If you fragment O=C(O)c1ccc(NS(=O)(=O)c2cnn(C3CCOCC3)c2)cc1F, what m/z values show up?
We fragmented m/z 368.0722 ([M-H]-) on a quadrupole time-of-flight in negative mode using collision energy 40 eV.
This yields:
{"data": [[89.0270, 133, "C6H3N-"], [109.0339, 294], [110.0416, 78, "C6H5FN-"], [148.0445, 88], [151.0882, 365, "C8H11N2O-"], [153.0236, 350], [172.9963, 109], [240.0251, 242, "C9H7FN3O2S-"], [284.0153, 281, "C10H7FN3O4S-"], [304.0765, 190, "C14H14N3O3S-"], [324.0835, 999, "C14H15FN3O3S-"], [368.0732, 893, "C15H15FN3O5S-"]]}
CCS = 184.6
